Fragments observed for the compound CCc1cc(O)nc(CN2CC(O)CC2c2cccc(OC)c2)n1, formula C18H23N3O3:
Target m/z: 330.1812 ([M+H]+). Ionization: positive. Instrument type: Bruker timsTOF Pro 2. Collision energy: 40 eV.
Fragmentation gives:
196.109,0.297; 188.108,0.312; 178.098,0.452; 175.099,0.647; 174.092,0.570; 160.078,0.298; 159.079,0.805; 158.073,0.511; 144.058,0.749; 139.086,0.281; 138.079,0.457; 125.071,1.000
Collision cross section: 177.3
